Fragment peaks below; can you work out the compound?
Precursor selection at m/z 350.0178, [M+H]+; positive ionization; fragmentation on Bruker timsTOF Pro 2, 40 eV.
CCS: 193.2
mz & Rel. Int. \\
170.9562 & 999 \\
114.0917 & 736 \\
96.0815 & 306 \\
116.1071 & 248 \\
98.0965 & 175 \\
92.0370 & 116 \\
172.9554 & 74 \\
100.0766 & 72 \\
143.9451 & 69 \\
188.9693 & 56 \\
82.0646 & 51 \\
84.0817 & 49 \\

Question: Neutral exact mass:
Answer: 349.0096
Question: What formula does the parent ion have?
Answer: C11H17BrN3O3S+
Question: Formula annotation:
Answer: C11H16BrN3O3S
Question: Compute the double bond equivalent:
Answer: 5
Question: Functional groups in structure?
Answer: alcohol; aniline nitrogen; sulfonamide; pyridine; pyrrolidine; aryl bromide
Question: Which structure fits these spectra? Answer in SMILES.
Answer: CC1CN(S(=O)(=O)c2cc(Br)cnc2N)CC1CO
